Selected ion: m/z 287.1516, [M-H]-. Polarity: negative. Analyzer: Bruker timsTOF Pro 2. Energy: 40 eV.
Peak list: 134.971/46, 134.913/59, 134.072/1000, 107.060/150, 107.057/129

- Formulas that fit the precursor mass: C15H20N4O2 (+0.9 ppm), C8H20N10S (-1.5 ppm), C15H28OS2 (+2.5 ppm), C10H21ClN8 (+3.8 ppm), C13H19F3N4 (+9.4 ppm); 15 CHNOPSFCl formulas within 10 ppm
- Neutral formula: C15H20N4O2
- For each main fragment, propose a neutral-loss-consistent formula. 134.072 C7H8N3-; 107.060 C6H7N2-
- Please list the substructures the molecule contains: amide, pyrimidine
- Best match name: 4-(cyclopropylformamido)-N-(2-cyclopropylpyrimidin-5-yl)butanamide
- Please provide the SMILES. C(CCC(=O)Nc1cnc(C2CC2)nc1)NC(=O)C1CC1
